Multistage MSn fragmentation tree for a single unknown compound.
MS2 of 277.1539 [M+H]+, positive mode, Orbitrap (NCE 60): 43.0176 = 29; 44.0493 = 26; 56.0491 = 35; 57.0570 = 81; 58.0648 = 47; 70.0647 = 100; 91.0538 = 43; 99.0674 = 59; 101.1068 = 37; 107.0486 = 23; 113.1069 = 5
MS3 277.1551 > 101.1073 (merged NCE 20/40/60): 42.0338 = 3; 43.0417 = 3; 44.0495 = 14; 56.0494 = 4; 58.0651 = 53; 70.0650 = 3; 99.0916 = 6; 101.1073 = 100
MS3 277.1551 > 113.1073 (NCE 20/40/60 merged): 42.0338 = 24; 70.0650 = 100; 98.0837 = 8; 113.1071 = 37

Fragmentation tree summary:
C15H21N2O3+ -(C10H8O3)-> C5H13N2+
C15H21N2O3+ -(C9H8O3)-> C6H13N2+
Give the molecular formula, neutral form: C15H20N2O3. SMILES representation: CC(=O)c1ccc(OCC(=O)N2CCN(C)CC2)cc1.
